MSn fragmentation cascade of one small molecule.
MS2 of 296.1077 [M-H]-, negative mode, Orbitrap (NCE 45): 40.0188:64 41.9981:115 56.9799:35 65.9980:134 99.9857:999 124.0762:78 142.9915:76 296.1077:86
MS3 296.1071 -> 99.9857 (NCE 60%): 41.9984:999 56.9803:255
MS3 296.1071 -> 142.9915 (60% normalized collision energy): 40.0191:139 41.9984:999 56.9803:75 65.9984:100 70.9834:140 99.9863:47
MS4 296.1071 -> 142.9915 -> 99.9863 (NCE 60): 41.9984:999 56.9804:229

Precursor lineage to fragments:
C13H18N3O3S- -(C10H16N2O2)-> C3H2NOS-
C13H18N3O3S- -(C9H15NO)-> C4H3N2O2S- -(CHNO)-> C3H2NOS-
1. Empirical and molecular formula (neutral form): C13H19N3O3S
2. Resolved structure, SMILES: CCNC(=O)CC1CCCCN1C(=O)c1csc(=O)[nH]1
